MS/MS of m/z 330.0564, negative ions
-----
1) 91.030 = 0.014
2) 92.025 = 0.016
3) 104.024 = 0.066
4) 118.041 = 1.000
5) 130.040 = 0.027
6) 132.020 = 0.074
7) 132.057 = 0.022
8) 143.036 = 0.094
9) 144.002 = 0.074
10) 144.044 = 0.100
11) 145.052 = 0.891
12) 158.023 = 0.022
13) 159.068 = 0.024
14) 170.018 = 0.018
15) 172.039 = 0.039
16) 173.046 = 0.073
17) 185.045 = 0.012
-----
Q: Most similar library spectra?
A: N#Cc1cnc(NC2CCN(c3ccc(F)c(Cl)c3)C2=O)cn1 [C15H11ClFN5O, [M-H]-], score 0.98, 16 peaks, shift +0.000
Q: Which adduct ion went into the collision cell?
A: [M-H]-
Q: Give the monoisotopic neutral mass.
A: 331.0636
Q: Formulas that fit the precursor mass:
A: C15H11ClFN5O (+0.2 ppm), C16H9N7S (-1.0 ppm), C13H15FNO6P (+4.8 ppm), C17H14ClNO4 (+7.7 ppm); 80 CHNOPSFCl formulas within 10 ppm
Q: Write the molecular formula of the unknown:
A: C15H11ClFN5O
Q: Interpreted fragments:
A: 145.052 C7H5N4-; 144.044 C9H6NO-; 143.036 C7H3N4-; 132.020 C6H2N3O-; 118.041 C6H4N3-
Q: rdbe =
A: 12
Q: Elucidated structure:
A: N#Cc1cnc(NC2CCN(c3ccc(Cl)c(F)c3)C2=O)cn1
Q: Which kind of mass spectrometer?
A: Bruker timsTOF Pro 2
Q: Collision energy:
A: 40 eV
Q: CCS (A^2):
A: 187.8
